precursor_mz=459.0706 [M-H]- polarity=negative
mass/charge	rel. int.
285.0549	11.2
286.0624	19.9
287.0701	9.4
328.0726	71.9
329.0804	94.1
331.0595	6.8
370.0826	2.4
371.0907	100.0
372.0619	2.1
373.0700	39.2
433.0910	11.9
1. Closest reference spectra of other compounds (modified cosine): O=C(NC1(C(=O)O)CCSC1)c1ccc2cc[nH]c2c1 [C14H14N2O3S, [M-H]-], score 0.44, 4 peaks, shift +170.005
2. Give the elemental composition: C25H16O9
3. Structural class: Organoheterocyclic compounds > Benzopyrans > 1-benzopyrans
4. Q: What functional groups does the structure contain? carboxylic acid; ester; lactone; benzene ring
5. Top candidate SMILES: c1cc2c(cc1C(=O)O)C(=O)OC21c2ccc(OC(C)=O)cc2Oc2cc(OC(C)=O)ccc21
6. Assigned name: 5-Carboxyfluorescein diacetate
7. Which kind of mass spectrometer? Orbitrap ID-X
8. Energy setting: NCE 30
